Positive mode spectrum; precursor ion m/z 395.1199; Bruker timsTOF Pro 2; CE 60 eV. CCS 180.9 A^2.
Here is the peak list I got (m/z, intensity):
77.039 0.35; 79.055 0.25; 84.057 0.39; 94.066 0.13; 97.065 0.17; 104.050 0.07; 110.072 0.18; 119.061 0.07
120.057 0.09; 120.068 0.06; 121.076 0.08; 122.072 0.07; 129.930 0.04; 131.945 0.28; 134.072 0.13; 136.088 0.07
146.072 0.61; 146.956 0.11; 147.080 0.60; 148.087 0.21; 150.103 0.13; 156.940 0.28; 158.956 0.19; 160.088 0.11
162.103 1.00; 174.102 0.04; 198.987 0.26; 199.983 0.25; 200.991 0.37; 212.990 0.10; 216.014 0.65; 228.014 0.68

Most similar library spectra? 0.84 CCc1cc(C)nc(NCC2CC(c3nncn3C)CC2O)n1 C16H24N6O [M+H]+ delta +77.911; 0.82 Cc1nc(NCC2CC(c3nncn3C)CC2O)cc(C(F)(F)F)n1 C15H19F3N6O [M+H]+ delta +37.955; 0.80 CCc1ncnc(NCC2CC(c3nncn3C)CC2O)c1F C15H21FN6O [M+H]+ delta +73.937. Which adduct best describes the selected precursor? [M+H]+. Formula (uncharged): C16H23BrN6O. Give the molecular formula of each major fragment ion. 228.014 C8H11BrN3+; 216.014 C7H11BrN3+; 162.103 C9H12N3+. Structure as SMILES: CC(C)c1ncc(Br)c(NCC2CC(c3nncn3C)CC2O)n1.
